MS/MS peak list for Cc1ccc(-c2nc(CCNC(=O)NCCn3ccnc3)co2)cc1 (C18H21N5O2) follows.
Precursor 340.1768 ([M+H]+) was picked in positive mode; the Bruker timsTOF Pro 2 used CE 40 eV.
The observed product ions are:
87.0565:0.16
91.0552:0.03
99.0561:0.14
105.0710:0.03
118.0660:0.37
131.0870:0.05
138.0669:0.04
158.0974:0.22
174.0921:0.12
186.0921:1.00
229.0980:0.09
CCS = 179.1
